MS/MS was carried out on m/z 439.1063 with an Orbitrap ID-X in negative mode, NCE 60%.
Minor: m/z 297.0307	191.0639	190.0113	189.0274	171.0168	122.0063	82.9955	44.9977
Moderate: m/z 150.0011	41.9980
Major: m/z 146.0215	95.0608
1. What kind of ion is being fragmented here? [M+HCOO]-
2. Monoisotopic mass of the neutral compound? 394.1075
3. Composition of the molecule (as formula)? C18H17F3N4OS
4. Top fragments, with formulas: 95.0608 C5H7N2-, 41.9980 CNO-
5. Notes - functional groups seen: amide, pyridine, thiophene, pyrazole, trifluoromethyl
6. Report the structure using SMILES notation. Cc1cc(C)n(C(CNC(=O)c2ccc(C(F)(F)F)nc2)c2ccsc2)n1
